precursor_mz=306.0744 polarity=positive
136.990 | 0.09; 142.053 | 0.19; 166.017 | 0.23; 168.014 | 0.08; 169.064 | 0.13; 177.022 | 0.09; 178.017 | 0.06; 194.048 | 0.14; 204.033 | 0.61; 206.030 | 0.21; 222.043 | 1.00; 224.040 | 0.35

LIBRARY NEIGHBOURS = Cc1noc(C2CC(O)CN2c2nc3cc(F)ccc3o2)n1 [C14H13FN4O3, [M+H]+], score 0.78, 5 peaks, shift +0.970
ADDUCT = [M+H]+
FORMULA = C13H12ClN5O2
PRECURSOR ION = C13H13ClN5O2+
SMILES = Cc1noc(C2CC(O)CN2c2ccc(Cl)c(C#N)n2)n1
NAME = 3-chloro-6-[(2R,4R)-4-hydroxy-2-(3-methyl-1,2,4-oxadiazol-5-yl)pyrrolidin-1-yl]pyridine-2-carbonitrile
INSTRUMENT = Bruker timsTOF Pro 2
COLLISION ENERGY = stepped 20/40/60 eV
CCS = 164.8
